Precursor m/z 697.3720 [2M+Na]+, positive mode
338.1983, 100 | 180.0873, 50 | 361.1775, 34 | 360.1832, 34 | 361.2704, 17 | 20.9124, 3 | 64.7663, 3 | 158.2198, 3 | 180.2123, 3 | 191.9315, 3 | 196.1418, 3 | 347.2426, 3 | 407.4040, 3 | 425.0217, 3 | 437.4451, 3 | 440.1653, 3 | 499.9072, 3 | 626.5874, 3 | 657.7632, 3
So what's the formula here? C19H23N5O
Please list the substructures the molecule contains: methoxy, benzene ring, pyrimidine
Can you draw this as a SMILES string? COCc1cc(NC2c3ccccc3CCCC2C)n2ncnc2n1
MS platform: Bruker timsTOF Pro 2
CE: 40 eV
Collision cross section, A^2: 274.8
